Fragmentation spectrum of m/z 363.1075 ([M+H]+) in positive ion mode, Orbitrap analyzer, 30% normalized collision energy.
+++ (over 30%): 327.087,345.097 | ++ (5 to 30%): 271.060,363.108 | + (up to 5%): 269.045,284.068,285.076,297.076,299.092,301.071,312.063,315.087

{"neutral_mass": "362.1002", "precursor_ion": "C18H19O8+", "fragments": "345.097 C18H17O7+, 327.087 C18H15O6+, 299.092 C17H15O5+, 271.060 C15H11O5+, 269.045 C15H9O5+", "neutral_losses": "H2O (water) to 345.097, H4O2 (two waters) to 327.087", "formula": "C18H18O8", "rdbe": "10", "class": "Organoheterocyclic compounds > Benzopyrans > 1-benzopyrans", "np_class": "Polyketides / Xanthones / Methyl xanthones", "groups": "phenol; alcohol; methoxy; benzene ring", "smiles": "O(C)c1cc(O)c(C(CO)C(O)CO)c2oc3cccc(O)c3c(=O)c12", "name": "Secosterigmatocystin"}
